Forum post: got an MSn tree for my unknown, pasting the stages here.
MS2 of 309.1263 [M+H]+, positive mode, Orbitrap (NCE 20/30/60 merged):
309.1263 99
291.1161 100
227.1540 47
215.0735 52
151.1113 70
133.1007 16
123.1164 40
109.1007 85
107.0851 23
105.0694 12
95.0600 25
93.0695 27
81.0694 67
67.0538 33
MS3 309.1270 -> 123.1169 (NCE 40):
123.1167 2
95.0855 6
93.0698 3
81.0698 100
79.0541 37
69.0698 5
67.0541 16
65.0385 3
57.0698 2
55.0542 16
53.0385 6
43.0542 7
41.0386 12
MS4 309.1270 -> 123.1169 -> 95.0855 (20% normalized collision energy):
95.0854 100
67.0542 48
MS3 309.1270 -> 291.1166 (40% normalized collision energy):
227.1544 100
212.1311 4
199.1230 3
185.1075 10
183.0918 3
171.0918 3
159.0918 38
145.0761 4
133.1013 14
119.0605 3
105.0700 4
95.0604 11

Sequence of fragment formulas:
C15H21N2O3S+ -(C6H6N2O3S)-> C9H15+ -(C2H4)-> C7H11+
C15H21N2O3S+ -(H2O)-> C15H19N2O2S+
FORMULA	C15H20N2O3S
SMILES	CC1(C)C2CCC1(CS(=O)(=O)Nc1ccccn1)C(=O)C2
